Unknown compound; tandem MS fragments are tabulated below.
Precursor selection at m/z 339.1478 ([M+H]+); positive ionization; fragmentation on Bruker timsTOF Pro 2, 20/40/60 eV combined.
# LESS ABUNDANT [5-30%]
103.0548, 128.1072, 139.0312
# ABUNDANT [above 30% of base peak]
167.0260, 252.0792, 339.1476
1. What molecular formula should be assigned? C17H23ClN2O3
2. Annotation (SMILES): CC(CN1CCOCC1)NC(=O)Cc1cc(Cl)cc2c1OCC2
